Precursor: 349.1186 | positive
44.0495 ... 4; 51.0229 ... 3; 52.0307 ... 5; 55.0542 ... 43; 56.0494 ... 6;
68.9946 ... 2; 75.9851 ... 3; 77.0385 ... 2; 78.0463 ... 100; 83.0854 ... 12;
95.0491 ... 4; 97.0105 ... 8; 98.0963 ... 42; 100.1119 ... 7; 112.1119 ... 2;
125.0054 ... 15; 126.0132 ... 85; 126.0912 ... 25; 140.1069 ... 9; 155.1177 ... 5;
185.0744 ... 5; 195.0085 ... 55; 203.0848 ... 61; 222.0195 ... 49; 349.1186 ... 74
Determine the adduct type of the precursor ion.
[M+H]+
Mass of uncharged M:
348.1119
Composition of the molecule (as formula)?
C15H19F3N2O2S
Determine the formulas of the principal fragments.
222.0195 C8H7F3NOS+, 203.0848 C8H15N2O2S+, 78.0463 C6H6+
Resolved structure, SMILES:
O=C(CN=S(=O)(c1ccccc1)C(F)(F)F)N1CCCCCC1
Instrument:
Orbitrap ID-X, MSn scans merged into one pseudo-MS2
Collision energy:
NCE 20/30/40/60 merged
